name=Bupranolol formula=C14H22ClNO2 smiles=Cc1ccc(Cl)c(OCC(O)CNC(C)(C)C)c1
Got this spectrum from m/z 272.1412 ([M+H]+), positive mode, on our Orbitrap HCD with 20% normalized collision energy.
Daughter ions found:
56.0493 4 C3H6N+
57.0698 3 C4H9+
74.0598 5 C3H8NO+
181.0415 3 C10H10ClO+
198.0678 3 C10H13ClNO+
216.0784 100 C10H15ClNO2+
272.1409 32 C14H23ClNO2+
